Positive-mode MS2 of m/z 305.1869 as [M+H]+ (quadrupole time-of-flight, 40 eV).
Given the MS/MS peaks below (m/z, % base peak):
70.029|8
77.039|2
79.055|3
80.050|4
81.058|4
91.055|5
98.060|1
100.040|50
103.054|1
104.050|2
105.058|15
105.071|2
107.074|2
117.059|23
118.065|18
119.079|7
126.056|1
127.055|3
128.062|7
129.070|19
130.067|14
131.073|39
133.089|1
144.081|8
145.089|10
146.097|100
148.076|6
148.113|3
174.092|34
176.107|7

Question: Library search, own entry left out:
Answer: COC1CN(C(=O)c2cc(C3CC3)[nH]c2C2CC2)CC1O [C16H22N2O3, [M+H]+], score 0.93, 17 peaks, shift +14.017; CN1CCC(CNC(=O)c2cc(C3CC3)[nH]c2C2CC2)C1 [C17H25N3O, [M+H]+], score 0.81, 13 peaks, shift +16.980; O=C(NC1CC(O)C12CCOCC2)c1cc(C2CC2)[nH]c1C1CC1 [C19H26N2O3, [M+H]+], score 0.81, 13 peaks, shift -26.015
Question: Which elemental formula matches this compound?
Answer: C17H24N2O3
Question: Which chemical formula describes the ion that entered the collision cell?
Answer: C17H25N2O3+
Question: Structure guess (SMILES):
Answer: COC1CN(C(=O)c2cc(C3CC3)[nH]c2C2CC2)CC1OC
Question: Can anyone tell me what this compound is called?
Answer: 2,5-dicyclopropyl-3-[(3R,4S)-3,4-dimethoxypyrrolidine-1-carbonyl]-1H-pyrrole
